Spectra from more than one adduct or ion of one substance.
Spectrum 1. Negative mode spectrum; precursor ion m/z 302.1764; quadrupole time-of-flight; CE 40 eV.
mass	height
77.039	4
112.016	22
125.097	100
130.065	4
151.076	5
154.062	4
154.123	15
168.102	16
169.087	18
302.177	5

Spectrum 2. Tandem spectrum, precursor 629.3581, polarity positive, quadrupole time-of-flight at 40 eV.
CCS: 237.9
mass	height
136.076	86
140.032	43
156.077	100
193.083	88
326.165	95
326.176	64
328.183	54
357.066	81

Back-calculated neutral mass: 303.1837 from 302.1764 as [M-H]-, 303.1844 from 629.3581 as [2M+Na]+.
1. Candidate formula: C18H25NO3
2. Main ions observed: from the [M-H]- precursor, 169.087 C9H13O3-, 168.102 C9H14NO2-, 154.123 C9H16NO-, 125.097 C8H13O-, 112.016 C5H4O3-
3. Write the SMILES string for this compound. CC(C)CC(C)(CC(=O)O)C(=O)N1CCC1c1ccccc1
4. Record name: 3,5-dimethyl-3-(2-phenylazetidine-1-carbonyl)hexanoic acid
